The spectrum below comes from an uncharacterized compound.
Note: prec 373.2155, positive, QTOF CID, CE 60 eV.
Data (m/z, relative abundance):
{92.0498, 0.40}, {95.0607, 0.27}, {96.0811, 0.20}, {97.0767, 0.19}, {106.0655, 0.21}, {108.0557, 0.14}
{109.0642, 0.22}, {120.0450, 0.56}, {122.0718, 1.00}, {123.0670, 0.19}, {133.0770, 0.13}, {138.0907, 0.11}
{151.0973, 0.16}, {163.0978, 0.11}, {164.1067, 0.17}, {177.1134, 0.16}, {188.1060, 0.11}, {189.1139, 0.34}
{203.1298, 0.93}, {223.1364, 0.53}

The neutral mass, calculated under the [M+H]+ assumption, is 373.2155 - 1.0073 = 372.2082 Da.
Of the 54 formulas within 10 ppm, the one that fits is C19H25FN6O (+2.2 ppm, RDBE 10).
Explaining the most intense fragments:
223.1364 C11H16FN4+, loss of C8H10N2O
189.1139 C10H13N4+, loss of C9H13FN2O
177.1134 C9H13N4+, loss of C10H13FN2O
151.0973 C7H11N4+, loss of C12H15FN2O
123.0670 C5H7N4+, loss of C14H19FN2O
122.0718 C6H8N3+, loss of C13H18FN3O
120.0450 C7H6NO+, loss of C12H20FN5
96.0811 C6H10N+, loss of C13H16FN5O
92.0498 C6H6N+, loss of C13H20FN5O
Fragment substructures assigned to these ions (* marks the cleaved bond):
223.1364 *CC1CC(F)CN1c1ccnc(N(C)C)n1
189.1139 *C1CC(*)N(c2ccnc(N(C)C)n2)C1
151.0973 *CN(*)c1ccnc(N(C)C)n1
122.0718 *c1ccnc(N(C)C)n1
Best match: CN(CC1CC(F)CN1c1ccnc(N(C)C)n1)C(=O)Cc1cccnc1 [C19H25FN6O]
